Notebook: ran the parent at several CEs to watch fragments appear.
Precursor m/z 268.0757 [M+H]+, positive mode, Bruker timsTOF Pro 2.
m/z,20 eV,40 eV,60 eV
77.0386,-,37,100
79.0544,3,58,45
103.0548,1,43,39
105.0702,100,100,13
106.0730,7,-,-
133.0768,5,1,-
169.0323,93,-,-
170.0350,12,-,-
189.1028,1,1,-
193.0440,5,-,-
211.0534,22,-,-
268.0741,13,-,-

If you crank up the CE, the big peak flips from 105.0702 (C8H9+) to 77.0386 (C6H5+).
- So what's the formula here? C11H13N3O3S
- Can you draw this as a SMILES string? CCc1cccc(S(=O)(=O)Nc2nonc2C)c1
- Exam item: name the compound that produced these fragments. 3-ethyl-N-(4-methyl-1,2,5-oxadiazol-3-yl)benzene-1-sulfonamide
